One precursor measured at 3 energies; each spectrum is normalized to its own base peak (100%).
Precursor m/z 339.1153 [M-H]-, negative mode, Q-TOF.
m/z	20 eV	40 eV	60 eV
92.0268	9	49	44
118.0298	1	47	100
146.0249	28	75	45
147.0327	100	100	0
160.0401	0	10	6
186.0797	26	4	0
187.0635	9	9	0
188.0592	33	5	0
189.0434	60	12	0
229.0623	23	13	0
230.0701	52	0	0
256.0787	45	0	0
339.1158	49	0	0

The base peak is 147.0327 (C8H5NO2-) when the collision energy is low and 118.0298 (C7H4NO-) when it is high.
Fragments: 230.0701 C12H10N2O3-, 229.0623 C12H9N2O3-, 188.0592 C10H8N2O2-, 186.0797 C11H10N2O-, 147.0327 C8H5NO2-, 146.0249 C8H4NO2-, 118.0298 C7H4NO-, 92.0268 C6H4O-
Formula: C19H17FN2O3
Smiles: Cc1noc(C)c1NC(=O)c1cccc(OCc2ccc(F)cc2)c1
